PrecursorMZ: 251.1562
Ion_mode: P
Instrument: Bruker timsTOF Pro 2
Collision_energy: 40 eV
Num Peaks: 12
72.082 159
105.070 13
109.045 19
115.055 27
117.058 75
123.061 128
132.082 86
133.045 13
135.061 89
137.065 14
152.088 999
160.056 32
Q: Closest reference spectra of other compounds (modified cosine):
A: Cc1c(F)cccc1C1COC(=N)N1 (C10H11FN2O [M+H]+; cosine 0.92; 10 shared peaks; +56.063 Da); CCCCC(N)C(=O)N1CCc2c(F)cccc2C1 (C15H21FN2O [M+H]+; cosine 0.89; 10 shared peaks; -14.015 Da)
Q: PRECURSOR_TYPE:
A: [M+H]+
Q: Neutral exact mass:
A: 250.1481
Q: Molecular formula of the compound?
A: C14H19FN2O
Q: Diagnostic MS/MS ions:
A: 72.082 = valine immonium
Q: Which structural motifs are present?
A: amide; primary amine; benzene ring; aryl fluoride
Q: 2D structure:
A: c12cccc(F)c1CCN(C(=O)C(N)C(C)C)C2
